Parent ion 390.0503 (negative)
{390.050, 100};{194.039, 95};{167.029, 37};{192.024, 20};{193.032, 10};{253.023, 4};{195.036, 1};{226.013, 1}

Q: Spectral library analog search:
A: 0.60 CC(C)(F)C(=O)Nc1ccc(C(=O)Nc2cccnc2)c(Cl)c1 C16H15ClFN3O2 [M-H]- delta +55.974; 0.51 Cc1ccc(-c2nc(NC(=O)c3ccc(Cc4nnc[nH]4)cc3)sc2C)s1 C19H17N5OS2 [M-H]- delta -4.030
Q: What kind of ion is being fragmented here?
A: [M-H]-
Q: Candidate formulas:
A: C16H14FN5O2S2 (+0.7 ppm), C9H17ClF2N7O2PS (+4.4 ppm), C13H20Cl2FNO7 (-6.4 ppm), C13H18N3O7PS (-7.0 ppm), C19H16F2NO2PS (-8.1 ppm); 192 CHNOPSFCl formulas within 10 ppm
Q: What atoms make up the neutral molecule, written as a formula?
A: C16H14FN5O2S2
Q: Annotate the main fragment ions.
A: 253.023 C9H9N4OS2-; 167.029 C7H7N2OS-
Q: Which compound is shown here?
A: N-(4-fluorophenyl)-5-{[(4-hydroxy-5,6-dimethylpyrimidin-2-yl)sulfanyl]methyl}-1,3,4-thiadiazole-2-carboxamide
Q: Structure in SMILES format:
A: Cc1nc(SCc2nnc(C(=O)Nc3ccc(F)cc3)s2)nc(O)c1C
Q: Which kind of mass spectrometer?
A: Bruker timsTOF Pro 2
Q: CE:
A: 20 eV
Q: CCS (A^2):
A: 191.6
